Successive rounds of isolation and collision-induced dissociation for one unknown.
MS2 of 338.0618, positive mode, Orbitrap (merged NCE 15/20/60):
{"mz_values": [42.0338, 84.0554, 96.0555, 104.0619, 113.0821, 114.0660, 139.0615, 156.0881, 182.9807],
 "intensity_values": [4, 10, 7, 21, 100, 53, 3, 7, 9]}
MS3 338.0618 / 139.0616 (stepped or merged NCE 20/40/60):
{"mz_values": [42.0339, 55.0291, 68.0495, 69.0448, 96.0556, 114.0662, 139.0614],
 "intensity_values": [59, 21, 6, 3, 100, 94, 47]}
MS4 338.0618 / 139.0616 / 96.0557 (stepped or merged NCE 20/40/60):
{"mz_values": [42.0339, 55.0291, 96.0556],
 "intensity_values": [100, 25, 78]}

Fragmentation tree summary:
C13H17BrN5O+, minus C8H10BrN gives C5H7N4O+, minus CHNO gives C4H6N3+
ADDUCT: [M+H]+
FORMULA: C13H16BrN5O
SMILES: Cc1nc(CNC(=O)NC(C)c2ccc(Br)cc2)n[nH]1
